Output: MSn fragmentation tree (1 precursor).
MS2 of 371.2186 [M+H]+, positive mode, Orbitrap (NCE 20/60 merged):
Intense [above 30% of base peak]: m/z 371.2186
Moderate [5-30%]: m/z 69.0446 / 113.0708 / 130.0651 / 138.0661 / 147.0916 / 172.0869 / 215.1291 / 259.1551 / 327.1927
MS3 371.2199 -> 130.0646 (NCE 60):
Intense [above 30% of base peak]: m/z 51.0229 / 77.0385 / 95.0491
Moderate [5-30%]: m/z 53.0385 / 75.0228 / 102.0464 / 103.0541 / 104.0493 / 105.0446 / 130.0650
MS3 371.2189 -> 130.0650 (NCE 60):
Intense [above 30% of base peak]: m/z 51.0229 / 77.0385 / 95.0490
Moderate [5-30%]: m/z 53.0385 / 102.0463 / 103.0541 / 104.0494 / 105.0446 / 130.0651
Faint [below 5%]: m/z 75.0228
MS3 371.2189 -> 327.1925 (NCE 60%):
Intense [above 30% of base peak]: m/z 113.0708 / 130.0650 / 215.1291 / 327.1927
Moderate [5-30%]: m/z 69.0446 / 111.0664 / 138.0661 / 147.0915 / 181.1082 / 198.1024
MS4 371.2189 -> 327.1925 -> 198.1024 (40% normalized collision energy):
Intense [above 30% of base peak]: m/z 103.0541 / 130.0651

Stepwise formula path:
C19H27N6O2+ -(C2H4O)-> C17H23N6O+
Formula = C19H26N6O2
Smiles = Cc1ccc(C)c(Nc2nc(N3CCOCC3)nc(N3CCOCC3)n2)c1
